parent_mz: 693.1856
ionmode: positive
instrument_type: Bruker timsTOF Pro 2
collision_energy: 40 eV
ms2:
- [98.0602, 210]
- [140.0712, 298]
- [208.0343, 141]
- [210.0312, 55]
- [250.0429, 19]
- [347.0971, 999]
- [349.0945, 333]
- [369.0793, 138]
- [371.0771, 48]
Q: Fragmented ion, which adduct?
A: [2M+H]+
Q: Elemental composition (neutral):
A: C15H17ClF2N2O3
Q: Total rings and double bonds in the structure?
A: 7
Q: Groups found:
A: amide; lactam; benzene ring; aryl chloride
Q: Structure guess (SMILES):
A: O=C(CC1CCCC(=O)N1)Nc1cccc(Cl)c1OCC(F)F
Q: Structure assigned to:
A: N-[3-chloro-2-(2,2-difluoroethoxy)phenyl]-2-(6-oxopiperidin-2-yl)acetamide
